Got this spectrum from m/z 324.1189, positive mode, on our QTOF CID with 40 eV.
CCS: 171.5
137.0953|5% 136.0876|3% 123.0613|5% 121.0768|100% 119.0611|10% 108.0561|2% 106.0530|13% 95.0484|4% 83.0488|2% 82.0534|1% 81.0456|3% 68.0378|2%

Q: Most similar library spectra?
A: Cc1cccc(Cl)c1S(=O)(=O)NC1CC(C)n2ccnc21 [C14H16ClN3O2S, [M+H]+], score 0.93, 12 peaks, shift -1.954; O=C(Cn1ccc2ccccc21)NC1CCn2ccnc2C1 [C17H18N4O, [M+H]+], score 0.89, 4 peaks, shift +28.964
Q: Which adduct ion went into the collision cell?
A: [M+H]+
Q: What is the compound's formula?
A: C15H18FN3O2S
Q: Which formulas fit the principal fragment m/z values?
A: 123.0613 C8H8F+; 106.0530 C6H6N2+
Q: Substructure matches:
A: sulfonamide; benzene ring; imidazole; aryl fluoride
Q: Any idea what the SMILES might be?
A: Cc1cc(F)cc(C)c1S(=O)(=O)NC1CC(C)n2ccnc21
